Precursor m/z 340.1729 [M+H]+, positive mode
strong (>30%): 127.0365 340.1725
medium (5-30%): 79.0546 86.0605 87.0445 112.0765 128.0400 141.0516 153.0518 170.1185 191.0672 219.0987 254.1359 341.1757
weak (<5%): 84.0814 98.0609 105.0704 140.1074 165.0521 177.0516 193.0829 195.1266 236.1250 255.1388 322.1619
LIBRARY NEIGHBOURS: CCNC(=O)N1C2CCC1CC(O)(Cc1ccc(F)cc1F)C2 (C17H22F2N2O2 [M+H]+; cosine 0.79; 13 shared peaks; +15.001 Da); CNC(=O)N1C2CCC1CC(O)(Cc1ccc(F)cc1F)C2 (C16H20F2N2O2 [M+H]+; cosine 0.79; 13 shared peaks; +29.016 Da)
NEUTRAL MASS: 339.1646
FORMULA: C18H23F2NO3
PRECURSOR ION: C18H24F2NO3+
SMILES: C1C2CCC(CC1(O)Cc1ccc(F)cc1F)N2CCCC(=O)O
INSTRUMENT: Bruker timsTOF Pro 2
COLLISION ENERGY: 40 eV
CCS: 175.2
